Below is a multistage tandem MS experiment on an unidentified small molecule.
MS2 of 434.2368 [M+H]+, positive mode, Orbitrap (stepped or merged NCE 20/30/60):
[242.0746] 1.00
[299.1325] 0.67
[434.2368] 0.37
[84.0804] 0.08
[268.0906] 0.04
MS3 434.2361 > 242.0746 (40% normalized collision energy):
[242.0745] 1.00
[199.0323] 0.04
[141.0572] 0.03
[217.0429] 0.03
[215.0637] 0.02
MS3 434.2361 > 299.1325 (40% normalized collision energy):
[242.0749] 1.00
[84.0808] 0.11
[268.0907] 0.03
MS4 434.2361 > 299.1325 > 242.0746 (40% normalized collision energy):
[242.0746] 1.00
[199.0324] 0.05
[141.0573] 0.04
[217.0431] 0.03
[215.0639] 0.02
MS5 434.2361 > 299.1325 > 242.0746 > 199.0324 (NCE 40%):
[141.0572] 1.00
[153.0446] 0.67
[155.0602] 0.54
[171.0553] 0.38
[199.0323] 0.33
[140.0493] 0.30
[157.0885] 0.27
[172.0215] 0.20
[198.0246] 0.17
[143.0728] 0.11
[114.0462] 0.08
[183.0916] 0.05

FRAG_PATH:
C25H32N5S+ -(C12H20N2)-> C13H12N3S+
C25H32N5S+ -(C9H13N)-> C16H19N4S+ -(C3H7N)-> C13H12N3S+ -(C2H5N)-> C11H7N2S+
Formula: C25H31N5S
Smiles: Cc1cccc(CCNC(=S)Nc2ccc3nc(N4CCN(C)CC4)cc(C)c3c2)c1
Name: 3-[4-METHYL-2-(4-METHYLPIPERAZIN-1-YL)QUINOLIN-6-YL]-1-[2-(3-METHYLPHENYL)ETHYL]THIOUREA
